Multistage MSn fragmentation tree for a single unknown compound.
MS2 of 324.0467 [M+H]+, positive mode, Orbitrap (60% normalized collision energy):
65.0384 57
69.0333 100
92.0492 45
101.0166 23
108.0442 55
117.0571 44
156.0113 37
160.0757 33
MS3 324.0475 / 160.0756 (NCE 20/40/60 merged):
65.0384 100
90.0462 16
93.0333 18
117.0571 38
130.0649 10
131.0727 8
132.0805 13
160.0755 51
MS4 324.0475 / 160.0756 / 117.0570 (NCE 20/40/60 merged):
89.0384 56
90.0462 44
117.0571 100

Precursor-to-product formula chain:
C13H14N3O3S2+, minus C3H4N2O2S2 gives C10H10NO+, minus C2H3O gives C8H7N+
What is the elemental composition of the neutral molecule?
C13H13N3O3S2
Putative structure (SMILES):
O=S(=O)(Nc1nccs1)c1ccc(NC(=O)C2CC2)cc1
